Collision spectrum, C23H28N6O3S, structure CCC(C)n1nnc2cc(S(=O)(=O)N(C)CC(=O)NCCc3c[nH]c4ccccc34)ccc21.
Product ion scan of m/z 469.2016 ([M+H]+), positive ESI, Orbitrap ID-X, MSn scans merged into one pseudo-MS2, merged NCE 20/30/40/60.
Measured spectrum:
63.023 (3), 65.039 (3), 77.038 (4, C6H5+), 89.039 (5), 90.034 (10), 91.054 (15), 115.054 (20, C9H7+), 117.057 (13, C8H7N+), 117.070 (17), 119.048 (5, C6H5N3+), 143.073 (17, C10H9N+), 144.081 (100, C10H10N+), 145.065 (4), 200.012 (19), 214.134 (5, C13H16N3+), 238.065 (12, C10H12N3O2S+), 256.075 (7), 281.107 (6, C12H17N4O2S+), 326.128 (3, C13H20N5O3S+), 469.201 (16, C23H29N6O3S+)
